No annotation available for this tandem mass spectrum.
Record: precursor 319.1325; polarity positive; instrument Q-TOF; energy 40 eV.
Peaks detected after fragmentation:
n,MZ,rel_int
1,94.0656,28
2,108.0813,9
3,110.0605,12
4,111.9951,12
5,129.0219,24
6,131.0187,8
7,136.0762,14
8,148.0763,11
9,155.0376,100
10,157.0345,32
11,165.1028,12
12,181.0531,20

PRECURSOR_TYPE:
[M+H]+
Molecule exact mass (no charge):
318.1247
Precursor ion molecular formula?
C16H20ClN4O+
Which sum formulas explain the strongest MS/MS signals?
155.0376 C7H8ClN2+, 129.0219 C5H6ClN2+, 94.0656 C6H8N+
Q: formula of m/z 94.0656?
C6H8N+
If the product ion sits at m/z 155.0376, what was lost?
C9H12N2O
State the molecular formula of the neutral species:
C16H19ClN4O
Double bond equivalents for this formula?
9
What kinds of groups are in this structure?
tertiary amine, aniline nitrogen, pyridine, piperazine, aryl chloride
Elucidated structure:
Cn1ccc(CN2CCN(c3ccc(Cl)cn3)CC2)cc1=O
